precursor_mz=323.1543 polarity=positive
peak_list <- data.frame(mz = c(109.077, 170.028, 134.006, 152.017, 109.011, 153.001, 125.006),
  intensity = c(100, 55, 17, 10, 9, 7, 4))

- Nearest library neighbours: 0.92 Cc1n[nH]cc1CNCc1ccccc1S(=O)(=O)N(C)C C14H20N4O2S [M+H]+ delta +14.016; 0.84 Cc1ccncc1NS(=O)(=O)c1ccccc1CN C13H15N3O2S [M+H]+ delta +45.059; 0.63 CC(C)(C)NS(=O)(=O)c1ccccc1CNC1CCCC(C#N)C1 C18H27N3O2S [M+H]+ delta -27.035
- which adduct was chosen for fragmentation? [M+H]+
- Anyone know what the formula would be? C15H22N4O2S
- Moieties: secondary amine, sulfonamide, benzene ring, pyrazole
- Structure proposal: Cc1n[nH]c(C)c1CNCc1ccccc1S(=O)(=O)N(C)C
- Instrument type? Bruker timsTOF Pro 2
- Collision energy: 40 eV
- CCS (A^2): 245.1
